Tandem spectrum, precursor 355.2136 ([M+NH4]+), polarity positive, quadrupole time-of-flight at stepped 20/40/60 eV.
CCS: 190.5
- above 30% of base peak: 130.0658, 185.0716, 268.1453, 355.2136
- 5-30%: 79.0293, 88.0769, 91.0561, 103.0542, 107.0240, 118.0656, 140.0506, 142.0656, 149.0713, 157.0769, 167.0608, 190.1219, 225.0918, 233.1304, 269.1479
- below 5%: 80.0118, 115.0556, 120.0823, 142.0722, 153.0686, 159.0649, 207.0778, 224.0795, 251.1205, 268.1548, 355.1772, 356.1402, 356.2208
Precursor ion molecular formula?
C20H27N4O2+
Structurally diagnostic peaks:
91.0561 = benzyl/tropylium
Deduce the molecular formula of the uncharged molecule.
C20H23N3O2
Substructures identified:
amide, benzene ring, pyridine, pyrrolidine
Identify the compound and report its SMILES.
Cc1ccc(C(=O)NC(Cc2ccccc2)C(=O)N2CCCC2)cn1
Putative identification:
6-methyl-N-[1-oxo-3-phenyl-1-(pyrrolidin-1-yl)propan-2-yl]pyridine-3-carboxamide
